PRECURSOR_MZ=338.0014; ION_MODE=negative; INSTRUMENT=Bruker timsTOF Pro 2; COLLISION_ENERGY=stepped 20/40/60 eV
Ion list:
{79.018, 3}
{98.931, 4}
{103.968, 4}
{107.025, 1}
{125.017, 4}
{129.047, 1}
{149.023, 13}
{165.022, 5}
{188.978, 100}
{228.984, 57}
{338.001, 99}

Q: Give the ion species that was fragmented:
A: [M-H]-
Q: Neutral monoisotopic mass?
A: 339.0081
Q: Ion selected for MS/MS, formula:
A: C13H9ClN3O4S-
Q: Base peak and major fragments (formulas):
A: 188.978 C7H6ClO2S-, 125.017 C7H6Cl-
Q: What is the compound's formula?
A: C13H10ClN3O4S
Q: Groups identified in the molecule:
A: aniline nitrogen, sulfonamide, benzene ring, furan, aryl chloride
Q: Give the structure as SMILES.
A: Cc1ccc(Cl)c(S(=O)(=O)Nc2nnc(-c3ccco3)o2)c1
